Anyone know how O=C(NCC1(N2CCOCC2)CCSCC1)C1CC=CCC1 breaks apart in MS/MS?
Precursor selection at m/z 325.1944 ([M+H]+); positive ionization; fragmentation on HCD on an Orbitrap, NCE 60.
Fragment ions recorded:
strong (>30%): 79.0539 [C6H7+] 81.0696 [C6H9+] 88.0754 [C4H10NO+] 113.0417 [C6H9S+] 130.0683 [C6H12NS+]
medium (5-30%): 85.0103 [C4H5S+]
weak (<5%): 70.0649 [C4H8N+] 102.0369
